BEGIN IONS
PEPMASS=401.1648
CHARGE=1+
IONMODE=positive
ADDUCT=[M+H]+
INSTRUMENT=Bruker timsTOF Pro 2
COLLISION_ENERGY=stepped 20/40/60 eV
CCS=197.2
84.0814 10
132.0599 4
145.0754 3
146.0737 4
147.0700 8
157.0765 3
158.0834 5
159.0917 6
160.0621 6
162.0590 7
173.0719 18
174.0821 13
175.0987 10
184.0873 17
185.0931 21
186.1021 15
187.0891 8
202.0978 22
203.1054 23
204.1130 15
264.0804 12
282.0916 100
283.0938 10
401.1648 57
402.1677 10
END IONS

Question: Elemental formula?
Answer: C20H24N4O3S
Question: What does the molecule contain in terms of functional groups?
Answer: amide; aniline nitrogen; sulfonamide; benzene ring; pyridine; piperidine
Question: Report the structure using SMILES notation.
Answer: O=S(C)(=O)N1CCCC(Nc2ncccc2C(=O)N2CCc3ccccc32)C1
